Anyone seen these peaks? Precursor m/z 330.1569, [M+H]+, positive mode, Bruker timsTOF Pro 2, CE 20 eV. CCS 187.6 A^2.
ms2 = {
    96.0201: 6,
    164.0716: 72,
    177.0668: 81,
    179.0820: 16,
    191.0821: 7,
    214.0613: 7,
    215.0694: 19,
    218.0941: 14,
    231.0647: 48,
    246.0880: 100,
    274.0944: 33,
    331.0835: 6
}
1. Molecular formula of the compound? C16H19N5O3
2. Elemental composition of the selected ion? C16H20N5O3+
3. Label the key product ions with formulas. 274.0944 C12H12N5O3+, 179.0820 C9H11N2O2+, 177.0668 C9H9N2O2+
4. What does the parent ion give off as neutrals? C4H8 (butene) to 274.0944
5. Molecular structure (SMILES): COc1ccc(-c2noc(-c3cn(C(C)(C)C)nn3)n2)c(OC)c1
